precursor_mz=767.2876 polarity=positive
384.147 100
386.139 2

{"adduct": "[2M+H]+", "formula": "C21H22ClN3O2", "fragments": "384.147 C21H23ClN3O2+", "instrument": "Bruker timsTOF Pro 2", "collision_energy": "20 eV", "ccs": "284.7"}
